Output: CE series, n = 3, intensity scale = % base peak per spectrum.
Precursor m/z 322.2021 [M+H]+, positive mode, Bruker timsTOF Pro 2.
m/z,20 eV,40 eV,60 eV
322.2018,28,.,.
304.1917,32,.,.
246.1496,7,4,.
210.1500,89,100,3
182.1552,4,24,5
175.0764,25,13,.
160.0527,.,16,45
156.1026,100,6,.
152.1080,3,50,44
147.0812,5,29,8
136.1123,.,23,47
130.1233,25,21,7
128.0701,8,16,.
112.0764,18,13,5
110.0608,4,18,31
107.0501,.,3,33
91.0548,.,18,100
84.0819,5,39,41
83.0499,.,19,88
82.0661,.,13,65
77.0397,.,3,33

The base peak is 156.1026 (C8H14NO2+) when the collision energy is low and 91.0548 (C7H7+) when it is high.
1. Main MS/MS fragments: 304.1917 C18H26NO3+; 210.1500 C12H20NO2+; 182.1552 C11H20NO+; 175.0764 C11H11O2+; 160.0527 C10H8O2+; 156.1026 C8H14NO2+; 152.1080 C9H14NO+; 147.0812 C10H11O+
2. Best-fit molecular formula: C18H27NO4
3. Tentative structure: CCOCC1CCN(C(=O)C(Oc2ccccc2)C(C)(C)O)C1
